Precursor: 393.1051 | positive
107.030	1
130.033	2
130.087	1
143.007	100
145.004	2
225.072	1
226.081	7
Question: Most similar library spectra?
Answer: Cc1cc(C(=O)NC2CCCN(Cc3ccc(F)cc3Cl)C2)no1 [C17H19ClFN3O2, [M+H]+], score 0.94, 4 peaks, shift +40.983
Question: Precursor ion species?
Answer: [M+H]+
Question: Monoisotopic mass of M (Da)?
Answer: 392.0973
Question: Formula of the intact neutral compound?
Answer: C16H22ClFN2O4S
Question: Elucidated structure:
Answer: CCN(CC(=O)O)C1CCN(S(=O)(=O)Cc2ccc(F)c(Cl)c2)CC1
Question: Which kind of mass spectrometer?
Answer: Bruker timsTOF Pro 2
Question: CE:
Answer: 40 eV
Question: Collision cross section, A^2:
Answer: 188.7
